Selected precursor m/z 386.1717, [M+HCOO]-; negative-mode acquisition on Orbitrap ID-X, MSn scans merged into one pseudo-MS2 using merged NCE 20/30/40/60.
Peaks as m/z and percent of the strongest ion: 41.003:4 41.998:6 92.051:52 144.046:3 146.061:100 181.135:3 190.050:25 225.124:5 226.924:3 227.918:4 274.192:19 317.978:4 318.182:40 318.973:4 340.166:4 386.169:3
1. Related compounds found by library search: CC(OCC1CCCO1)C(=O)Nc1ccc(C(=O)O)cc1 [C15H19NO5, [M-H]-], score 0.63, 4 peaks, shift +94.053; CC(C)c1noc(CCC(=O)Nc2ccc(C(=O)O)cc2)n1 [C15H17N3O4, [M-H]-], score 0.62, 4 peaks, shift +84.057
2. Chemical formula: C19H23N3O3
3. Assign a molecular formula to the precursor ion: C20H24N3O5-
4. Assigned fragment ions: 190.050 C10H8NO3-; 146.061 C9H8NO-; 92.051 C6H6N-
5. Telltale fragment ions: 41.998 = cyanate
6. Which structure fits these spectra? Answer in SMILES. C1CN(C(=O)COc2c(C)n(C)ccc2=O)CCN1c1ccccc1
